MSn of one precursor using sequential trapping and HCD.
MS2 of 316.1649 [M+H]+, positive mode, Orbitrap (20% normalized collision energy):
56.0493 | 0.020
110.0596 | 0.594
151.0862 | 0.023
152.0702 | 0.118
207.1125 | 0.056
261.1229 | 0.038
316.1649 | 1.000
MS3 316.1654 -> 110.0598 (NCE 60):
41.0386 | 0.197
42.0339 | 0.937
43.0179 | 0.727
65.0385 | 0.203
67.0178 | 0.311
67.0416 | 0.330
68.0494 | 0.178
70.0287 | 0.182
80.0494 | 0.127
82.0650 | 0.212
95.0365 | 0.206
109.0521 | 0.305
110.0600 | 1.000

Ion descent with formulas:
C17H22N3O3+ -(C11H14N2O2)-> C6H8NO+
{"formula": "C17H21N3O3", "smiles": "Cc1cc(OC2CN(C(=O)CCc3c(C)noc3C)C2)ccn1"}
